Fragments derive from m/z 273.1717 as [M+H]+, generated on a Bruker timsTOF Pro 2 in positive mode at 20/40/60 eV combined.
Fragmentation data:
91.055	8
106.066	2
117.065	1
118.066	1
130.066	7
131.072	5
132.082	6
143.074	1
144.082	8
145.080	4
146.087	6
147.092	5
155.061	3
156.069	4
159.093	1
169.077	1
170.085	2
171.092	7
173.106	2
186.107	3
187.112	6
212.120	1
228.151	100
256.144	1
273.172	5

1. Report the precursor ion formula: C15H21N4O+
2. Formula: C15H20N4O
3. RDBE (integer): 8
4. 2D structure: CCC(Nc1cc(C)n(-c2ccc(C)cc2)n1)C(N)=O
